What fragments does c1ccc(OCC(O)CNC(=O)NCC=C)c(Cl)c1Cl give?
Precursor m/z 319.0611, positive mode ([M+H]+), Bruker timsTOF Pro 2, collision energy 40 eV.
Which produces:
mz,intensity
74.0603,33
102.0461,12
110.9999,45
137.0165,30
144.9607,19
146.9769,43
165.0109,14
166.0181,42
172.9923,31
174.9717,100
200.9874,24
236.0237,11
